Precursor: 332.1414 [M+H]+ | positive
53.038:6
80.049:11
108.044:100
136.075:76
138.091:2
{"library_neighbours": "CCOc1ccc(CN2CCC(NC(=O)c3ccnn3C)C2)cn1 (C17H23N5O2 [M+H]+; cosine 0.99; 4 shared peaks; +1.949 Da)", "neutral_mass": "331.1354", "formula": "C17H21N3O2S", "fragments": "136.075 C8H10NO+; 108.044 C6H6NO+; 80.049 C5H6N+; 53.038 C4H5+", "smiles": "CCn1cc(CN2CCN(C(=O)c3cccs3)CC2)ccc1=O", "name": "1-ETHYL-5-{[4-(THIOPHENE-2-CARBONYL)PIPERAZIN-1-YL]METHYL}-1,2-DIHYDROPYRIDIN-2-ONE", "instrument": "Orbitrap ID-X", "collision_energy": "60% (normalized)"}
